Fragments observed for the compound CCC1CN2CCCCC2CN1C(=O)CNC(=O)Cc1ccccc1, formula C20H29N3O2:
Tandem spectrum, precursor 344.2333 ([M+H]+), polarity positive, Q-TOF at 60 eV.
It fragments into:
Abundant [over 30%]:
91.055 [C7H7+] 98.098 [C6H12N+] 152.143 [C10H18N+] 167.155 [C10H19N2+] 169.171 [C10H21N2+]
Less abundant [5 to 30%]:
84.082 [C5H10N+] 110.097 [C7H12N+] 138.116 [C8H14N2+]
